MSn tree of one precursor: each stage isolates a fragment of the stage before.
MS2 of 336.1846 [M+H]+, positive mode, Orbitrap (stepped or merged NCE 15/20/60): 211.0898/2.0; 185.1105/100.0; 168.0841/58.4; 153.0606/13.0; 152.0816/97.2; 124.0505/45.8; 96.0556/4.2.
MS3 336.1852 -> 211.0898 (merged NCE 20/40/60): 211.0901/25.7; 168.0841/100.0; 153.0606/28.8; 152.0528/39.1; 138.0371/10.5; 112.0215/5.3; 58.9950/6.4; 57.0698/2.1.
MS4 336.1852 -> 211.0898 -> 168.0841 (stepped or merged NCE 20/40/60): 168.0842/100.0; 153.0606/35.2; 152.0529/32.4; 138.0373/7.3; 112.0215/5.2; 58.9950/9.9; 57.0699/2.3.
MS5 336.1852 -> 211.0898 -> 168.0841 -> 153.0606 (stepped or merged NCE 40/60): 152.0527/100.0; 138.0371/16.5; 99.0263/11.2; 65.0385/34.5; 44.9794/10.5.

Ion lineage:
C16H26N5OS+ -(C6H11N3)-> C10H15N2OS+ -(CHNO)-> C9H14NS+ -(CH3)-> C8H11NS+
Q: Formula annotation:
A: C16H25N5OS
Q: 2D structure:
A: CCc1cc(NC(=O)NC(C)c2nc(C(C)(C)C)cs2)n(C)n1
